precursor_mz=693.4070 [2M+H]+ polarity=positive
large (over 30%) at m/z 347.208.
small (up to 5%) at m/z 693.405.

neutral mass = 346.2005
formula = C18H26N4O3
precursor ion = C36H53N8O6+
fragments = 347.208 C18H27N4O3+
instrument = Bruker timsTOF Pro 2
collision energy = 20 eV
ccs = 270.5
